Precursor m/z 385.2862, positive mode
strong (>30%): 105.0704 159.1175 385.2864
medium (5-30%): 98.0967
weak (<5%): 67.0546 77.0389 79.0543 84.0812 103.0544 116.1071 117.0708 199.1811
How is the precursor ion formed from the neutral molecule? [M+H]+
Formula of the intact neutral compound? C24H36N2O2
What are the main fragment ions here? 159.1175 C12H15+; 116.1071 C6H14NO+; 105.0704 C8H9+; 98.0967 C6H12N+; 67.0546 C5H7+
Double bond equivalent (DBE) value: 8
Give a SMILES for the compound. Cc1ccccc1C1(C(=O)N2CCC(OCCN3CCCC3)CC2)CCCC1
MS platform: Bruker timsTOF Pro 2
Collision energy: 20/40/60 eV combined
CCS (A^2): 190.5
